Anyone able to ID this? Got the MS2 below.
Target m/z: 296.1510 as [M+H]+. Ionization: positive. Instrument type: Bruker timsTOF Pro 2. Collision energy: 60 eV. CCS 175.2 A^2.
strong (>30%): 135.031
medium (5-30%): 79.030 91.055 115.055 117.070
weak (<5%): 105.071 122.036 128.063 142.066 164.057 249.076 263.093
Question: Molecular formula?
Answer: C16H17N5O
Question: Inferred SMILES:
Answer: CCc1ccc2c(c1)CN(c1nc(=O)c3cn[nH]c3[nH]1)CC2
